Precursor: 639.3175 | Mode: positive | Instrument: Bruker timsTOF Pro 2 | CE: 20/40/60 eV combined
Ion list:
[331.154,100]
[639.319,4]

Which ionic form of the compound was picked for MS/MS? [2M+Na]+
Deduce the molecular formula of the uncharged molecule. C18H20N4O
Elemental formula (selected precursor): C36H40N8NaO2+
